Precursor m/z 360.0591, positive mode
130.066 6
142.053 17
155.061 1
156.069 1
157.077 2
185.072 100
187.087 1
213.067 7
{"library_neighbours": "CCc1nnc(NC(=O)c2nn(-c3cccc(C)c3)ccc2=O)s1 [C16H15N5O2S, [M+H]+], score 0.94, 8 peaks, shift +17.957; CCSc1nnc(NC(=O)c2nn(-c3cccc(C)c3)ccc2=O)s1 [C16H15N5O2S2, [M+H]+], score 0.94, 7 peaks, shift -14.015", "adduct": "[M+H]+", "candidate_formulas": "C15H13N5O2S2 (+2.1 ppm), C13H15FN3O4PS (+3.7 ppm), C11H19ClNO8P (-5.2 ppm), C23H6FN3O (+6.5 ppm); 135 CHNOPSFCl formulas within 10 ppm", "formula": "C15H13N5O2S2", "precursor_ion": "C15H14N5O2S2+", "smiles": "CSc1nnc(NC(=O)c2nn(-c3cccc(C)c3)ccc2=O)s1", "instrument": "Bruker timsTOF Pro 2", "collision_energy": "40 eV", "ccs": "184.8"}
